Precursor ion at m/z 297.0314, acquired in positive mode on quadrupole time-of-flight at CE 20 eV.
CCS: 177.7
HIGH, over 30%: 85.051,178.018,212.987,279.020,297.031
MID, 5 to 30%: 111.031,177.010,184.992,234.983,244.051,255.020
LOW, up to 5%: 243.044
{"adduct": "[M+H]+", "neutral_losses": "H2O (water) to 279.020", "formula": "C12H10Cl2N4O", "smiles": "O=C(Nc1nnc[nH]1)C1CC1c1ccc(Cl)c(Cl)c1"}
